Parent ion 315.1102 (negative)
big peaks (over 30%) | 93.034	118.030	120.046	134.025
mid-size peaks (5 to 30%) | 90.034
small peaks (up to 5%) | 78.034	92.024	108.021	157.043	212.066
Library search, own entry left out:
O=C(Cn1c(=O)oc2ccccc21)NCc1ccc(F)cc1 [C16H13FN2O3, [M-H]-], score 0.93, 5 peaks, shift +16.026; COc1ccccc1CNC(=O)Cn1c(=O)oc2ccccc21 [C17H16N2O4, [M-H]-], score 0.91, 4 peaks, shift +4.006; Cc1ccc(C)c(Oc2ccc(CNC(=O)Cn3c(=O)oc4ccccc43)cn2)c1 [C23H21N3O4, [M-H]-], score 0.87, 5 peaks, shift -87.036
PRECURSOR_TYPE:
[M-H]-
Which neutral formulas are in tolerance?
C15H16N4O4 (+1.0 ppm), C10H25ClN4OS2 (+5.2 ppm), C16H17FN4S (+5.3 ppm); 49 CHNOPSFCl formulas within 10 ppm
Formula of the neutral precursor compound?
C15H16N4O4
Best-matching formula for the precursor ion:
C15H15N4O4-
Product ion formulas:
134.025 C7H4NO2-; 120.046 C7H6NO-; 118.030 C7H4NO-
Inferred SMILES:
COCCn1ccc(NC(=O)Cn2c(=O)oc3ccccc32)n1
Instrument:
Bruker timsTOF Pro 2
Collision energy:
60 eV
Collision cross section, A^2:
180.1
